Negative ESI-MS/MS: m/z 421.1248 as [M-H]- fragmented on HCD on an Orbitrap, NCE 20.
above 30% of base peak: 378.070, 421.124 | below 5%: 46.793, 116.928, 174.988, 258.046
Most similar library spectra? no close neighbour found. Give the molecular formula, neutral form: C20H26N2O4S2. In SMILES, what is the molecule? CCCN1C(=O)C(C)(C)COc2ccc(NS(=O)(=O)c3ccc(CC)s3)cc21.
